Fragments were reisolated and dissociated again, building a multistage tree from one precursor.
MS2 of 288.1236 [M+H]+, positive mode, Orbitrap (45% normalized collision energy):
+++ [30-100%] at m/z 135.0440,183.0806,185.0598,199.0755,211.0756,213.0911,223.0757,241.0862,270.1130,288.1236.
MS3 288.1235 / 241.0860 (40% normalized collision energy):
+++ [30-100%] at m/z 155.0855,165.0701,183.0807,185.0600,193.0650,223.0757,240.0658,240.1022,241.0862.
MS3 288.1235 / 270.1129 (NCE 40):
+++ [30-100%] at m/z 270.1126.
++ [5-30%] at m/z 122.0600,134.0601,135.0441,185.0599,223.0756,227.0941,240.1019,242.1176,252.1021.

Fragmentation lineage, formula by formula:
C16H18NO4+, minus CH5NO gives C15H13O3+
C16H18NO4+, minus H2O gives C16H16NO3+
Q: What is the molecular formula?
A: C16H17NO4
Q: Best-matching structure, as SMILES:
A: OC1C=C2C3CN(Cc4cc5c(cc43)OCO5)C2CC1O
Q: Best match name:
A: Hippagine
